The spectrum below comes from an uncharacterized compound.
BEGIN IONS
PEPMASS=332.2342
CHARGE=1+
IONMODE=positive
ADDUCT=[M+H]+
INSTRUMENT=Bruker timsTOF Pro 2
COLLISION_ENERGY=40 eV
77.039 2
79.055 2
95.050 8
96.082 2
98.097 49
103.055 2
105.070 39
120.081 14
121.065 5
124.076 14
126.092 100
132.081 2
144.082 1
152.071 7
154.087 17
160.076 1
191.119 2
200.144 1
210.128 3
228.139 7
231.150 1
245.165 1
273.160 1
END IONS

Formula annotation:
C19H29N3O2
What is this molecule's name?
N-[(3-{[ethyl(methyl)amino]methyl}phenyl)methyl]-2-(2-oxoazepan-1-yl)acetamide
Please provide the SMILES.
CCN(C)Cc1cccc(CNC(=O)CN2CCCCCC2=O)c1
